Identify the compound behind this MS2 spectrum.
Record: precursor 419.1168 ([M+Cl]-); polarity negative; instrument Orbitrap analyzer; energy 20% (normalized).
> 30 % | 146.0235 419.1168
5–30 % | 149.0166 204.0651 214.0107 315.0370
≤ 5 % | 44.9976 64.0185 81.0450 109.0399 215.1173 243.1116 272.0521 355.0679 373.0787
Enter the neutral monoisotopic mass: 384.1474
What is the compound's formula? C24H20N2O3
double_bond_equivalents: 16
Which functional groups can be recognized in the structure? amide, benzene ring
Connectivity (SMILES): CCOc1cccc2cc(C(N)=O)c(=Nc3ccc(-c4ccccc4)cc3)oc12
